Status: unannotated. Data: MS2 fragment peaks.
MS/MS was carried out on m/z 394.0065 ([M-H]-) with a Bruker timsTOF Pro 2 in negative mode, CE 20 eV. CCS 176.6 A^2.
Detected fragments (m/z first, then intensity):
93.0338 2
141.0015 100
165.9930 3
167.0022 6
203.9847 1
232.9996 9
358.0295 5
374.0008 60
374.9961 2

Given [M-H]-, one obtains M = 394.0065 + 1.0073 = 395.0138 Da.
Elemental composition C16H11ClFN3O4S (-1.3 ppm, RDBE 12), picked from 205 formulas within 10 ppm.
Fragment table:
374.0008 C16H9ClN3O4S-, loss of hydrogen fluoride (FH)
358.0295 C16H9FN3O4S-, loss of hydrogen chloride (ClH)
141.0015 C6H5O2S-, loss of C10H5ClFN3O2
Structural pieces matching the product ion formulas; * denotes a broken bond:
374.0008 *c1ccc(C(=O)Oc2cc(N)n(S(=O)(=O)c3ccccc3)n2)c(Cl)c1
358.0295 *c1cc(F)ccc1C(=O)Oc1cc(N)n(S(=O)(=O)c2ccccc2)n1
141.0015 *S(=O)(=O)c1ccccc1
Taken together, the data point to 5-amino-1-(benzenesulfonyl)-1H-pyrazol-3-yl 2-chloro-4-fluorobenzoate (C16H11ClFN3O4S; Nc1cc(OC(=O)c2ccc(F)cc2Cl)nn1S(=O)(=O)c1ccccc1).
